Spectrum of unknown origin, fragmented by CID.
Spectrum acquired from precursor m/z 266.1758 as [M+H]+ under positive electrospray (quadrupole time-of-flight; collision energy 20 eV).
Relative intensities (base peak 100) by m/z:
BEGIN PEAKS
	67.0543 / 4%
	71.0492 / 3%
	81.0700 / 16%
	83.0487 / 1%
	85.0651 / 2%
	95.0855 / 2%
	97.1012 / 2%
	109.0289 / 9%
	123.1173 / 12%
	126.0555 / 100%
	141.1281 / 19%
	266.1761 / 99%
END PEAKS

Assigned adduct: [M+H]+. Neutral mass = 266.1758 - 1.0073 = 265.1685 Da.
Only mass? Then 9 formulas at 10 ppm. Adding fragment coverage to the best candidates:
C15H23NO3 +2.8 ppm, 97%
C13H25F2NS +3.6 ppm, 19%
C13H20FN5 -6.6 ppm, 19%
C9H24N5O2P +6.6 ppm, 33%
Taking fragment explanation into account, C15H23NO3 ranks highest (+2.8 ppm; RDBE 5).
Proposed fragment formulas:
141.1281 C9H17O+, loss of C6H7NO2
126.0555 C6H8NO2+, loss of C9H16O
123.1173 C9H15+, loss of C6H9NO3
109.0289 C6H5O2+, loss of C9H19NO
81.0700 C6H9+, loss of C9H15NO3
67.0543 C5H7+, loss of C10H17NO3
Putative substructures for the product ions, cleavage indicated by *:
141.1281 *C1CCCOC1CC(C)C
126.0555 *NC(=O)c1ccc(C)o1
109.0289 *C(=O)c1ccc(C)o1
67.0543 *C(*)CC(C)C
The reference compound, Cc1ccc(C(=O)NC2CCCOC2CC(C)C)o1, has the formula C15H23NO3.
